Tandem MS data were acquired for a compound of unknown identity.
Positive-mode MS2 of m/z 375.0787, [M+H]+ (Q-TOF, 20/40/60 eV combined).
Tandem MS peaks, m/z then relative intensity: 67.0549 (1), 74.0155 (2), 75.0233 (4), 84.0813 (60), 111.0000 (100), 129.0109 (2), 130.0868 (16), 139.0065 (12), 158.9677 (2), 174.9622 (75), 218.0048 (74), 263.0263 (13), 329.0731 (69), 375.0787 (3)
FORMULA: C15H19ClN2O5S
NAME: 2-[2-(4-chlorobenzenesulfonamido)propanamido]hex-5-enoic acid
SMILES: S(=O)(=O)(NC(C)C(=O)NC(CCC=C)C(=O)O)c1ccc(Cl)cc1
